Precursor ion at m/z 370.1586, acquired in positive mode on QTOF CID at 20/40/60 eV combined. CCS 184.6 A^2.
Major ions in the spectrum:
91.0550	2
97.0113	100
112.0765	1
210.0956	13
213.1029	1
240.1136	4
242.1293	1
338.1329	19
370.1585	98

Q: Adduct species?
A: [M+H]+
Q: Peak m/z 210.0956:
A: C11H16NOS+
Q: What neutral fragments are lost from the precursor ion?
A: CH4O (methanol) to 338.1329
Q: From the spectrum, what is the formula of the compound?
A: C20H23N3O2S
Q: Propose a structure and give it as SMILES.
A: COC1(c2nc(Cc3ccccc3)no2)CCN(Cc2ccsc2)CC1
